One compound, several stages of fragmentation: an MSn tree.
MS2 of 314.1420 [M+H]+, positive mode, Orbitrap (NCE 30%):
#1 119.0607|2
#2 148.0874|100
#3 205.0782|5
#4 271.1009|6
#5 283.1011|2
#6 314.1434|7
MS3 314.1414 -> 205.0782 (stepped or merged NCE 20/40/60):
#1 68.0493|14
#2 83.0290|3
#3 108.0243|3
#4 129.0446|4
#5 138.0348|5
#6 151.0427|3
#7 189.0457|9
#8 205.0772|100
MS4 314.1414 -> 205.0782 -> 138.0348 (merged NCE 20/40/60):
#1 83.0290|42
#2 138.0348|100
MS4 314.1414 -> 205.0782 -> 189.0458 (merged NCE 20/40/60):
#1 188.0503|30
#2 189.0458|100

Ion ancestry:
C16H17FN5O+ -(C5H7N3)-> C11H10FN2O+ -(C4H5N)-> C7H5FNO+
C16H17FN5O+ -(C5H7N3)-> C11H10FN2O+ -(CH4)-> C10H6FN2O+
Question: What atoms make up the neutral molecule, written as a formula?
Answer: C16H16FN5O
Question: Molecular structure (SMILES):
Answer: Cc1ccc(N2CC(N(C)c3nc4ccc(F)cc4o3)C2)nn1
Question: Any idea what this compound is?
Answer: 6-fluoro-N-methyl-N-[1-(6-methylpyridazin-3-yl)azetidin-3-yl]-1,3-benzoxazol-2-amine
